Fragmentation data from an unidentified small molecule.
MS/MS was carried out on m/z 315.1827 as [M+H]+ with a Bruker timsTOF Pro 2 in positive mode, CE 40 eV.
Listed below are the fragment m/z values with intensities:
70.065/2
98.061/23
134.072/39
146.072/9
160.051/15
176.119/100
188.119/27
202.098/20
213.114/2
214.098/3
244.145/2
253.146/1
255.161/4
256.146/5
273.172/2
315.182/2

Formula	C17H22N4O2
Groups	amide, benzene ring, pyrrolidine, imidazole
Smiles	CCCn1c(NC(=O)C2CCN(C(C)=O)C2)nc2ccccc21
Name	1-acetyl-N-(1-propyl-1H-1,3-benzodiazol-2-yl)pyrrolidine-3-carboxamide
